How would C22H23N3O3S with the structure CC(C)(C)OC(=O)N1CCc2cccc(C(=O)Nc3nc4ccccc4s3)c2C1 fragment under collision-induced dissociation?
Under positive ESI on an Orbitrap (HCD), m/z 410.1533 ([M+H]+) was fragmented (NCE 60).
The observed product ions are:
105.069  9 = C8H9+; 133.064  9 = C9H9O+; 142.065  3; 143.049  2; 160.075  100 = C10H10NO+; 204.065  6 = C11H10NO3+; 280.066  3 = C16H12N2OS+; 336.080  4 = C18H14N3O2S+
